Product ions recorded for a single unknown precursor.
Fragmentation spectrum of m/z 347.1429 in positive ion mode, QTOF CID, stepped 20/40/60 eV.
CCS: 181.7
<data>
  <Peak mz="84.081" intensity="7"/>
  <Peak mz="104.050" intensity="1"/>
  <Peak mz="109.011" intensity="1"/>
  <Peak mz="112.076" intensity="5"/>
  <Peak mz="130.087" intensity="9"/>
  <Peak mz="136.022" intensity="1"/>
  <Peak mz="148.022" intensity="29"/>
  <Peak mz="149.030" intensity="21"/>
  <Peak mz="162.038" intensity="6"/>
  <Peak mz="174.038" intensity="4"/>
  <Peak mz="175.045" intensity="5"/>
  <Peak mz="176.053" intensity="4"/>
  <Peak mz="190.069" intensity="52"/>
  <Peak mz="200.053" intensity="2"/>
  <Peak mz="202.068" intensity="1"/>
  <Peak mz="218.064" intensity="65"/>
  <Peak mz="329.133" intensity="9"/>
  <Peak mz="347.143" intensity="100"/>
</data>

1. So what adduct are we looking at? [M+H]+
2. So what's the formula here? C18H22N2O3S
3. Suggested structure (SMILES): O=C(O)C1(C)CCN(C(=O)CCCCc2nc3ccccc3s2)C1
4. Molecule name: 1-[5-(1,3-benzothiazol-2-yl)pentanoyl]-3-methylpyrrolidine-3-carboxylic acid
